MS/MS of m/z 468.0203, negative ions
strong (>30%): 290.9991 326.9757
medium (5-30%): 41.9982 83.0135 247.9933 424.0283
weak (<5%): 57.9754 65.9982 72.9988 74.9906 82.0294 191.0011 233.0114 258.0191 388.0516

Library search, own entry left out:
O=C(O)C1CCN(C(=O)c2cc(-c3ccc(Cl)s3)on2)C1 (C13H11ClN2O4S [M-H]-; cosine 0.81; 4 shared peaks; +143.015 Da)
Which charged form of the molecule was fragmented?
[M-H]-
Formula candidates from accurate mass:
C14H13F6NO8S (+2.1 ppm), C19H17Cl2N3O5S (+2.1 ppm), C11H11ClF6N7O3P (+4.7 ppm); 208 CHNOPSFCl formulas within 5 ppm
Which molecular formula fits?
C19H17Cl2N3O5S
Ontology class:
Carboxylic acids and derivatives / Amino acids, peptides, and analogues
Putative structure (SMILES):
CC1(C)SC2C(NC(=O)c3c(-c4c(Cl)cccc4Cl)noc3C)C(=O)N2C1C(=O)O
Annotated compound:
dicloxacillin
Instrument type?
Orbitrap ID-X, MSn scans merged into one pseudo-MS2
Collision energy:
NCE 15/20/40/60 merged
